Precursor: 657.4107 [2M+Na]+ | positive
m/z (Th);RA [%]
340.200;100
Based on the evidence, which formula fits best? C18H27N3O2. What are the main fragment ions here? 340.200 C18H27N3NaO2+. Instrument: Bruker timsTOF Pro 2. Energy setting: 20/40/60 eV combined. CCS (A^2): 251.5.
